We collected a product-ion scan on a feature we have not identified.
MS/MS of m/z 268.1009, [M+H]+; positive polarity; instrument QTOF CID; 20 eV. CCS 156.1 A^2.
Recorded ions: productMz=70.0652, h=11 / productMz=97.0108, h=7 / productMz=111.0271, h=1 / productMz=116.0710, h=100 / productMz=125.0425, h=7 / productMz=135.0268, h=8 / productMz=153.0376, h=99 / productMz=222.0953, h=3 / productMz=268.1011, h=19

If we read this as [M+H]+, the neutral should be 268.1009 - 1.0073 = 267.0936 Da.
Entry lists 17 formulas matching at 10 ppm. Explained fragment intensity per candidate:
C10H18FNO4S -1.6 ppm, 53%
C8H12F3N5O2 -2.6 ppm, 47%
C13H17NO3S +2.7 ppm, 100%
C7H18N5O2PS +6.5 ppm, 100%
C9H17NO8 -6.7 ppm, 47%
Equal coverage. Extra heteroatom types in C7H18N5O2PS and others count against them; C13H17NO3S stands (+2.7 ppm, RDBE 6).
So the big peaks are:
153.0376 C8H9OS+, loss of C5H9NO2
135.0268 C8H7S+, loss of C5H11NO3
125.0425 C7H9S+, loss of C6H9NO3
116.0710 C5H10NO2+, loss of C8H8OS
70.0652 C4H8N+, loss of C9H10O3S; pyrrolinium (proline/pyrrolidine immonium)
Interpreted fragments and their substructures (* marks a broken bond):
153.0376 *C(=O)CCCc1cccs1
125.0425 *CCCc1cccs1
116.0710 *N1CCCC1C(=O)O
70.0652 *C1CCCN1*
The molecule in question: (2R)-1-[4-(thiophen-2-yl)butanoyl]pyrrolidine-2-carboxylic acid (C13H17NO3S), SMILES C1(C(=O)O)CCCN1C(=O)CCCc1cccs1.
